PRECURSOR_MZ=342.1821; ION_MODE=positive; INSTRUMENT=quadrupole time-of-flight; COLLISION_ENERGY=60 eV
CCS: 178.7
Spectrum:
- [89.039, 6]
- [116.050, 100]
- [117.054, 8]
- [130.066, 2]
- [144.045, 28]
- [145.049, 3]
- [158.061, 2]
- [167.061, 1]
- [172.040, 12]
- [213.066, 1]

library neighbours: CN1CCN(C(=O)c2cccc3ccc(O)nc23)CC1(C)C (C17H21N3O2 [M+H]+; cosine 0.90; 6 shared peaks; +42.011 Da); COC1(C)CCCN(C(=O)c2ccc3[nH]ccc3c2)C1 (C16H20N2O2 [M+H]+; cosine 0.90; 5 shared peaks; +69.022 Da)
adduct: [M+H]+
formula: C19H23N3O3
smiles: CC(C)C(=O)NC1CCCN(C(=O)c2cc(O)nc3ccccc23)C1
name: N-[1-(2-hydroxyquinoline-4-carbonyl)piperidin-3-yl]-2-methylpropanamide
